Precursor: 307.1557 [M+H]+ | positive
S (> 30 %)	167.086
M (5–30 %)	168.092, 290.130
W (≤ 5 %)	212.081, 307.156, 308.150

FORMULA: C18H18N4O
FRAGMENTS: 290.130 C18H16N3O+; 212.081 C12H10N3O+; 167.086 C13H11+
NEUTRAL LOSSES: H3N (ammonia) to 290.130
RDBE: 12
SMILES: c1cn(C)nc1NC(=O)NC(c1ccccc1)c1ccccc1
NAME: 1-(diphenylmethyl)-3-(1-methyl-1H-pyrazol-3-yl)urea
INSTRUMENT: Bruker timsTOF Pro 2
COLLISION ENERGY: 20 eV
CCS: 173.0
